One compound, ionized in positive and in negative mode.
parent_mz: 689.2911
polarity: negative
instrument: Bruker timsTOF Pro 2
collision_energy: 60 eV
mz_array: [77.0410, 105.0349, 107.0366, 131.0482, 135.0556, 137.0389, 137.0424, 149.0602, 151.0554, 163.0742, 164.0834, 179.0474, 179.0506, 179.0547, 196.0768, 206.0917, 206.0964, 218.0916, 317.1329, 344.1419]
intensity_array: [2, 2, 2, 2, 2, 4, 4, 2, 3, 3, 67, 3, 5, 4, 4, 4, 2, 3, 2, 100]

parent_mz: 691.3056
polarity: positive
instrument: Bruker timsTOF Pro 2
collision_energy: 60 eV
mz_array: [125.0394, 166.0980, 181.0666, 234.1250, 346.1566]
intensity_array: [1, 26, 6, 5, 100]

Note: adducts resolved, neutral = 345.1492 from 689.2911 as [2M-H]-; 345.1492 from 691.3056 as [2M+H]+.
{"formula": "C18H20FN3O3", "fragments": "from the [2M-H]- precursor, 344.1419 C18H19FN3O3-, 206.0917 C10H12N3O2-, 164.0834 C8H10N3O-", "smiles": "Cn1nc2c(cc1=O)CN(C(=O)CCCc1ccc(O)c(F)c1)CC2", "name": "6-[4-(3-fluoro-4-hydroxyphenyl)butanoyl]-2-methyl-2H,3H,5H,6H,7H,8H-pyrido[4,3-c]pyridazin-3-one"}
